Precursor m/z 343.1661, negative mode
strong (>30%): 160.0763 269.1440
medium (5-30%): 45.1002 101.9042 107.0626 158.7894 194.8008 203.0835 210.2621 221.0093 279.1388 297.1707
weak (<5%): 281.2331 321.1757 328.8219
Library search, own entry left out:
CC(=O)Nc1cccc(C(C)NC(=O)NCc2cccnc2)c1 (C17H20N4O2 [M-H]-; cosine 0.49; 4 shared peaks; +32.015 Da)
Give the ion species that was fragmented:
[M-H]-
Monoisotopic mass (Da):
344.1736
Proposed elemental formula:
C19H24N2O4
Give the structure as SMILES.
O=C(O)CCC1CCCCN1C(=O)c1ccc(N2CCCC2=O)cc1
MS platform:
Bruker timsTOF Pro 2
Energy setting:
40 eV
CCS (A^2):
193.3
